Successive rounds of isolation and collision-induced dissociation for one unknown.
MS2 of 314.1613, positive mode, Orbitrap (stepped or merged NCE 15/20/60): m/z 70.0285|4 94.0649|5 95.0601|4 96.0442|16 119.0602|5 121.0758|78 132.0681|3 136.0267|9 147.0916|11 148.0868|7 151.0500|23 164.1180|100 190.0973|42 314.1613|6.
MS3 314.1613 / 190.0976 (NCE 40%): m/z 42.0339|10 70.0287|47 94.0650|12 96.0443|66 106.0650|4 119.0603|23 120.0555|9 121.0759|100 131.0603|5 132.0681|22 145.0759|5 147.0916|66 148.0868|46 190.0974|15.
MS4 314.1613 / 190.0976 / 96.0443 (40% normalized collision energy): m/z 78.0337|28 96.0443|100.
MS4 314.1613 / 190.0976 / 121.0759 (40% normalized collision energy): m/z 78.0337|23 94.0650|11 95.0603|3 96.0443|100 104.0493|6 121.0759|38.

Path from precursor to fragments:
C16H20N5O2+, minus C6H8N2O gives C10H12N3O+, minus C5H6N2 gives C5H6NO+
C16H20N5O2+, minus C6H8N2O gives C10H12N3O+, minus C3H3NO gives C7H9N2+
Q: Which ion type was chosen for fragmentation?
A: [M+H]+
Q: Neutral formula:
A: C16H19N5O2
Q: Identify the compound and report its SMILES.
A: COc1ncccc1NC(=O)N1CCN(c2ccccn2)CC1
